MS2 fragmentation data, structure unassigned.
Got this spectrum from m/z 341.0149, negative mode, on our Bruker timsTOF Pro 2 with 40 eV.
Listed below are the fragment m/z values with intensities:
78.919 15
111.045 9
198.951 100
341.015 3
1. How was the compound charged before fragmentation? [M-H]-
2. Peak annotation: 198.951 C6H4BrN2O-, 111.045 C6H7O2-, 78.919 Br-
3. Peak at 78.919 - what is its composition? Br-
4. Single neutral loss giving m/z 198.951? C7H10O3
5. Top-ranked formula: C13H15BrN2O4
6. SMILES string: O=C(O)CC1(NC(=O)c2ccc(Br)cn2)CCOCC1
